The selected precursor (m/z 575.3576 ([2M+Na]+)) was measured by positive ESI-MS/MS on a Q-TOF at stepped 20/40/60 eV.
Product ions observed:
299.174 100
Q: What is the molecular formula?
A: C16H24N2O2
